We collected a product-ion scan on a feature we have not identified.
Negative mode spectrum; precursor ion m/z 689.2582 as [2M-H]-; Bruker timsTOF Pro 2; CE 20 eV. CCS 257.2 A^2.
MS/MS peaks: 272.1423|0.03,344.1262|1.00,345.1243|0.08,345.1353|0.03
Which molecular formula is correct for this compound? C17H19N3O5. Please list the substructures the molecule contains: carboxylic acid, amide, benzene ring. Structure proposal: O=C(c1ccc(-c2cnco2)cc1)N(CCNC(C)=O)C(C)C(=O)O.
